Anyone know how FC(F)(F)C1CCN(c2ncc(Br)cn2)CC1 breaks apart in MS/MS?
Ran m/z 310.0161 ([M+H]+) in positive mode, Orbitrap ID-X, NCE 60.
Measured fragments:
- +++ (>30%): 310.0159 [C10H12BrF3N3+]; 308.0001; 270.0033 [C10H10BrFN3+]; 185.9656 [C5H5BrN3+]; 173.9655 [C4H5BrN3+]; 97.0442 [C6H6F+]
- ++ (5-30%): 249.9971 [C10H9BrN3+]; 211.9812 [C7H7BrN3+]; 158.9546 [C4H4BrN2+]; 77.0192 [C3H3F2+]
